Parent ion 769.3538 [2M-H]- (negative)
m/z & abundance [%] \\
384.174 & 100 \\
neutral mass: 385.1802
formula: C21H24FN3O3
instrument: Bruker timsTOF Pro 2
collision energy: 20 eV
ccs: 268.1
